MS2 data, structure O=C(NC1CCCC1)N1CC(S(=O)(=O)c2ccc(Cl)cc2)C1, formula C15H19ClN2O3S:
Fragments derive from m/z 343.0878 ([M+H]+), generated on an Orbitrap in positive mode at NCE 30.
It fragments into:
Ion m/z: 56.049; 69.070; 125.015; 158.967; 174.962; 232.020; 257.999; 275.026
Int.: 78; 4; 2; 50; 10; 100; 6; 2
assignment: C3H6N+; C5H9+; C7H6Cl+; C6H4ClOS+; C6H4ClO2S+; C9H11ClNO2S+; C10H9ClNO3S+; C10H12ClN2O3S+
